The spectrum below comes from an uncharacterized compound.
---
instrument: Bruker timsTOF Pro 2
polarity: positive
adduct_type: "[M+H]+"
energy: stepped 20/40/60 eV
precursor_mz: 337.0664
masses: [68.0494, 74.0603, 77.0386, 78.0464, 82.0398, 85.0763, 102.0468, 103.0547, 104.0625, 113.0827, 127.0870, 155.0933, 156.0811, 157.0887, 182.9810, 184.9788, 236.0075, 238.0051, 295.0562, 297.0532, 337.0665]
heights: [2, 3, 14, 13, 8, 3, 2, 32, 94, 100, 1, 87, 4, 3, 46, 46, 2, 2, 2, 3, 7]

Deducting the [M+H]+ adduct from the precursor gives 337.0664 - 1.0073 = 336.0591 Da.
Elemental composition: C14H17BrN4O, +1.6 ppm, RDBE 8.
Identify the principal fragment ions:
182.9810 C8H8Br+, loss of C6H10N4O
155.0933 C6H11N4O+, loss of C8H7Br
113.0827 C4H9N4+, loss of C10H9BrO
104.0625 C8H8+, loss of C6H10BrN4O
103.0547 C8H7+, loss of C6H11BrN4O
82.0398 C3H4N3+, loss of C11H14BrNO
78.0464 C6H6+, loss of C8H12BrN4O
77.0386 C6H5+, loss of C8H13BrN4O; phenyl
Interpreted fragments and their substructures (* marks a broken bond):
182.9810 *C(C)c1ccccc1Br
155.0933 *n1cc(CN(C)C(C)=O)nn1
113.0827 *N(C)Cc1cn(*)nn1
104.0625 *c1ccccc1C(*)C
Note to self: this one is CC(=O)N(C)Cc1cn(C(C)c2ccccc2Br)nn1, C14H17BrN4O.
